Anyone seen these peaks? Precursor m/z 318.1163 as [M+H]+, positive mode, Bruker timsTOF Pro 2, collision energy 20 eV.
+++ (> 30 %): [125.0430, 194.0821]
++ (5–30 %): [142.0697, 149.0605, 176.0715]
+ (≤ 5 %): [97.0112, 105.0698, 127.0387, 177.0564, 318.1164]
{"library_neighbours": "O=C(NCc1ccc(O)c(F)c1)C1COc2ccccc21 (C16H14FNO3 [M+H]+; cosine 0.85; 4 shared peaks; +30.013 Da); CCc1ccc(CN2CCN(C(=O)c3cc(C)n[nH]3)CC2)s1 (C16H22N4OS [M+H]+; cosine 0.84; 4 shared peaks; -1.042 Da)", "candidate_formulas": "C17H19NO3S (+1.4 ppm), C14H18ClF2N3O (-5.1 ppm), C11H21F2NO5S (-5.8 ppm); 49 CHNOPSFCl formulas within 10 ppm", "formula": "C17H19NO3S", "smiles": "CC(CNC(=O)CCc1ccc(C(=O)O)cc1)c1cccs1"}
